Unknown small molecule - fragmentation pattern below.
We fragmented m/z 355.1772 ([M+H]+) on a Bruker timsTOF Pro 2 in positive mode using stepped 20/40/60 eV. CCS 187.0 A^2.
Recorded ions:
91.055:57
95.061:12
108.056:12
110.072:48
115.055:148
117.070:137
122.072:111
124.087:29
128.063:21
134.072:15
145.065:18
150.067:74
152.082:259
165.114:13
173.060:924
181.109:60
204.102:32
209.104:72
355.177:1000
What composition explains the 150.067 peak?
C7H8N3O+
What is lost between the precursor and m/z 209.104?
C10H10O
Which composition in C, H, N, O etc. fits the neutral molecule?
C19H22N4O3
Calc. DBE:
11
Q: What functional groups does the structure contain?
amide; benzene ring; furan
Elucidated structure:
Cc1c(C(=O)N(C)CC2OCCC2c2ncn[nH]2)oc2c(C)cccc12
Can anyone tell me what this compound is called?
N,3,7-trimethyl-N-{[(2S,3S)-3-(1H-1,2,4-triazol-5-yl)oxolan-2-yl]methyl}-1-benzofuran-2-carboxamide
